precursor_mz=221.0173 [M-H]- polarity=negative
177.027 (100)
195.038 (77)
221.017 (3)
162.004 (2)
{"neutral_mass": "222.0252", "candidate_formulas": "C11H8FO2P (-0.1 ppm), C12H8ClFO (-0.9 ppm), C7H5F3N2O3 (-2.9 ppm); 7 CHNOPSFCl formulas within 5 ppm", "formula": "C7H5F3N2O3", "fragments": "177.027 C6H4F3N2O-", "rdbe": "5", "name": "2-METHOXY-4-(TRIFLUOROMETHYL)PYRIMIDINE-5-CARBOXYLIC ACID", "smiles": "COc1ncc(C(=O)O)c(C(F)(F)F)n1", "instrument": "Orbitrap ID-X", "collision_energy": "NCE 20"}
